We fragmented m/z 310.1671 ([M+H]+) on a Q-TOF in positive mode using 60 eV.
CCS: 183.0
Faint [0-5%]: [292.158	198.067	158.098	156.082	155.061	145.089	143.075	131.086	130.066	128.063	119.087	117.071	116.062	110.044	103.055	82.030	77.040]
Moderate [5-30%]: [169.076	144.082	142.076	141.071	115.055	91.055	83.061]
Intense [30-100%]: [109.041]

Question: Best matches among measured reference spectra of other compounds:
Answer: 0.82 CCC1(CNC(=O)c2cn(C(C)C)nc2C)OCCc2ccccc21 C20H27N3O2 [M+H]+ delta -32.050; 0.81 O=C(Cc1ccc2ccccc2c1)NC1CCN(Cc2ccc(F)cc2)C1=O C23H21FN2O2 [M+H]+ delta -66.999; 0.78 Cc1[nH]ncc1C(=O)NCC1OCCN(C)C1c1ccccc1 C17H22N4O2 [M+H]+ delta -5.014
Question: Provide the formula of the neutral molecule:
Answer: C17H19N5O
Question: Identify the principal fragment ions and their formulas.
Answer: 169.076 C11H9N2+, 109.041 C5H5N2O+, 83.061 C4H7N2+
Question: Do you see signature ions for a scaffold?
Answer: 77.040 = phenyl
Question: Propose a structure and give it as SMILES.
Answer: Cc1cc(C)c(-c2cc(NC(=O)c3cnn(C)c3)[nH]n2)cc1C
